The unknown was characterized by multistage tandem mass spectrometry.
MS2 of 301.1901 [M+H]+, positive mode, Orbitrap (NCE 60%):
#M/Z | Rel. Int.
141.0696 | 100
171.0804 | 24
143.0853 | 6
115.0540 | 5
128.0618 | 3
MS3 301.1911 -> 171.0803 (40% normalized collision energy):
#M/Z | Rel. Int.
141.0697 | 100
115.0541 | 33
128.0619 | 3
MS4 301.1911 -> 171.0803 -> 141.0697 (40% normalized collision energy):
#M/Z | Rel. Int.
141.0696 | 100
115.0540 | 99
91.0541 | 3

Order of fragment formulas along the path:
C18H25N2O2+ -(C6H14N2O)-> C12H11O+ -(CH2O)-> C11H9+
Formula: C18H24N2O2
Smiles: c1(CNCCN2CCOCC2)c(OC)ccc2ccccc12
Name: N-[(2-methoxynaphthalen-1-yl)methyl]-2-(morpholin-4-yl)ethanamine
